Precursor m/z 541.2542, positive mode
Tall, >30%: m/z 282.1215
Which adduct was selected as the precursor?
[2M+Na]+
Monoisotopic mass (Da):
259.1321
Suggest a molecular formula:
C14H17N3O2
Instrument:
Bruker timsTOF Pro 2
Energy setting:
40 eV
CCS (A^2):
229.0
